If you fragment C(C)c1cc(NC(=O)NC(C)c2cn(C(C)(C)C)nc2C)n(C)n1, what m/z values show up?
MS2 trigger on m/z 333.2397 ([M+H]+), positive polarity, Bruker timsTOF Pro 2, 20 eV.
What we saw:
	277.178  100
	152.083  72
	109.077  37
	126.103  33
	195.125  32
	169.109  20
	333.239  19
	165.140  12
	139.123  3
